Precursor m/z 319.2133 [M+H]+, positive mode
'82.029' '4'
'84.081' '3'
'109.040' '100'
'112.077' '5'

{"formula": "C17H26N4O2", "fragments": "112.077 C6H10NO+, 109.040 C5H5N2O+, 82.029 C4H4NO+", "rdbe": "7", "smiles": "Cc1c(C(=O)N2CC(C)C(C(N)=O)C2)cnn1C1CCCCC1", "instrument": "Bruker timsTOF Pro 2", "collision_energy": "60 eV", "ccs": "181.8"}
